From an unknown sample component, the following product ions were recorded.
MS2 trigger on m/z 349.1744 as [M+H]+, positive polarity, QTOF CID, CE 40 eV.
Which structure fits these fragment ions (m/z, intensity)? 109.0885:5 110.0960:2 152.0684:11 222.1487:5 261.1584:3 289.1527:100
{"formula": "C16H23F3N2O3", "smiles": "COC(=O)C1C2CCCC2CN1C1CCCN(CC(F)(F)F)C1=O", "name": "methyl 2-[2-oxo-1-(2,2,2-trifluoroethyl)piperidin-3-yl]-octahydrocyclopenta[c]pyrrole-1-carboxylate"}
